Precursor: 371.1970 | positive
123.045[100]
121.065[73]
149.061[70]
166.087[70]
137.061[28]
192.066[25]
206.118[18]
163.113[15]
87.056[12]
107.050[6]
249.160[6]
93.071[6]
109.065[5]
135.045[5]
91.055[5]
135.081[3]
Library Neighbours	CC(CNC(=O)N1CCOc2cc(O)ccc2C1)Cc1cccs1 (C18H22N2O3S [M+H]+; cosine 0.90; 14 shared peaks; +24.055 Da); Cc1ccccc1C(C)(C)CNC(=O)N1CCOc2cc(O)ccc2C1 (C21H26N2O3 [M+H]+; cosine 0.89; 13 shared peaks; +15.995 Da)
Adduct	[M+H]+
Candidate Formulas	C21H26N2O4 (+1.3 ppm), C22H27FN2S (+4.9 ppm), C14H23FN8O3 (+5.4 ppm), C17H32ClFO5 (-6.8 ppm); 63 CHNOPSFCl formulas within 10 ppm
Formula	C21H26N2O4
Fragments	149.061 C9H9O2+; 123.045 C7H7O2+; 121.065 C8H9O+
Smiles	COc1cccc(C(C)(C)CNC(=O)N2CCOc3cc(O)ccc3C2)c1
Instrument	Bruker timsTOF Pro 2
Collision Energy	40 eV
Ccs	181.2
